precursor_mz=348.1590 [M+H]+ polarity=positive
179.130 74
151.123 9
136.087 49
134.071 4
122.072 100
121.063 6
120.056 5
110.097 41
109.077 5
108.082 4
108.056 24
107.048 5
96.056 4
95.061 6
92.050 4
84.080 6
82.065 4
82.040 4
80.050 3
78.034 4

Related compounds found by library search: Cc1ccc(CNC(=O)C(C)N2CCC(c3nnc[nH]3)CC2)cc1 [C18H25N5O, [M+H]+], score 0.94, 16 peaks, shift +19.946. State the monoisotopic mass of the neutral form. 347.1513. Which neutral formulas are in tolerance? C17H22ClN5O (+1.3 ppm), C16H22N5O2P (+1.8 ppm), C10H18F5N7O (+7.0 ppm), C13H28Cl2FN3O2 (-7.3 ppm), C16H27FNO2PS (+9.5 ppm); 59 CHNOPSFCl formulas within 10 ppm. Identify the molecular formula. C17H22ClN5O. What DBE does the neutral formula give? 9. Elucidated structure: C(NC(=O)C(C)N1CCC(c2nnc[nH]2)CC1)c1ccccc1Cl. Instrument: Bruker timsTOF Pro 2. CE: 60 eV. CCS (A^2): 185.1.
